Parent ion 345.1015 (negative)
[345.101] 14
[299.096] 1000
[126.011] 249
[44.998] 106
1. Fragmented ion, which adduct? [M+HCOO]-
2. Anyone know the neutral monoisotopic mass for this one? 300.1029
3. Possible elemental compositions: C10H16F4N4S (+0.4 ppm), C14H20O5S (+0.5 ppm), C17H17ClN2O (+1.2 ppm), C15H16N4OS (-3.9 ppm); 21 CHNOPSFCl formulas within 5 ppm
4. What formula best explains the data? C17H17ClN2O
5. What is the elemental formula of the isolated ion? C18H18ClN2O3-
6. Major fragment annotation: 299.096 C17H16ClN2O-, 126.011 C6H5ClN-
7. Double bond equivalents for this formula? 10
8. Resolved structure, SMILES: O=C(Nc1ccc(Cl)cc1)NC1CCCc2ccccc21
9. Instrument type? Orbitrap ID-X
10. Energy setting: NCE 15
